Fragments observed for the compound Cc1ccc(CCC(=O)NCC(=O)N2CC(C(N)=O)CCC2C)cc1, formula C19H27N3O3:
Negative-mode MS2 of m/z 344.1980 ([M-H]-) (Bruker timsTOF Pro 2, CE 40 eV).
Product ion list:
dominant	98.062 219.113
intermediate	73.040 141.104
CCS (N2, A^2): 185.1
